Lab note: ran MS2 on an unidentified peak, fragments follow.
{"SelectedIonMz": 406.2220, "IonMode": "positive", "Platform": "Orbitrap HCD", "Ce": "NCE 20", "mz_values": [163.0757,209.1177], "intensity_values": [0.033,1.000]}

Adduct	[M+NH4]+
Formula	C22H28O6
Smiles	COc1cc(C=CCO)ccc1OC(C)Cc1cc(OC)c(OC)c(OC)c1
